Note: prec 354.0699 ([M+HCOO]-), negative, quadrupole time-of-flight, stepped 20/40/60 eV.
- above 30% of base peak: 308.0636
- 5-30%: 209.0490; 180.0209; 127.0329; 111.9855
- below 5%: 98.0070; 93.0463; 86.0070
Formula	C14H16ClN3OS
Rdbe	8
Groups	urea; benzene ring; thiazole; aryl chloride
Name	1-[(1S)-1-(4-chlorophenyl)ethyl]-3-[(2-methyl-1,3-thiazol-5-yl)methyl]urea
Smiles	Cc1ncc(CNC(=O)NC(C)c2ccc(Cl)cc2)s1
